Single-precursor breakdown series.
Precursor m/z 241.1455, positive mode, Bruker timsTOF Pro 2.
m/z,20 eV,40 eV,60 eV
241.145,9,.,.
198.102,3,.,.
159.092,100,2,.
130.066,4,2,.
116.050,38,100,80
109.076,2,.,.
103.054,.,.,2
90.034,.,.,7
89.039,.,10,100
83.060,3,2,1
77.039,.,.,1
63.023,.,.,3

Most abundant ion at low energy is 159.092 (C10H11N2+); at high energy it is 89.039 (C7H5+).
1. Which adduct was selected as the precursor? [M+H]+
2. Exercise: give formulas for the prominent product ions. 159.092 C10H11N2+; 116.050 C8H6N+; 89.039 C7H5+
3. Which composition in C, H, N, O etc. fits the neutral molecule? C14H16N4
4. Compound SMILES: Cc1cnn(CCNCc2ccc(C#N)cc2)c1
